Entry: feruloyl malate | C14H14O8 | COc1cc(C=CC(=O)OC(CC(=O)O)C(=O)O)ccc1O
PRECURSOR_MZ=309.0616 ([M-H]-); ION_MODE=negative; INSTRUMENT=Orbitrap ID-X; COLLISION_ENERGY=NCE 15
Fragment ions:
**High, 30-100%** 193.0502 [C10H9O4-]
**Mid, 5-30%** 71.0135 [C3H3O2-], 115.0035 [C4H3O4-], 133.0141 [C4H5O5-]
